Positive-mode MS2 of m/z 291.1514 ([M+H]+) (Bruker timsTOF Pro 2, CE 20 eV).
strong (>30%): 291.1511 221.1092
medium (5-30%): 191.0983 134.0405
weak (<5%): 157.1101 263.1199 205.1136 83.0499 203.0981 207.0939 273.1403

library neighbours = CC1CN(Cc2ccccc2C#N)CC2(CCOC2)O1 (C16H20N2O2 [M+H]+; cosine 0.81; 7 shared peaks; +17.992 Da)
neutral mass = 290.1431
candidate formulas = C16H19FN2O2 (+3.7 ppm), C16H22N2OS (-4.0 ppm), C11H20ClFN6 (+6.6 ppm), C11H17F3N6 (-8.8 ppm), C9H16F2N8O (+9.0 ppm); 22 CHNOPSFCl formulas within 10 ppm
formula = C16H19FN2O2
groups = tertiary amine; nitrile; benzene ring; morpholine; aryl fluoride
smiles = CC1CN(Cc2ccc(C#N)cc2F)CC2(CCOC2)O1
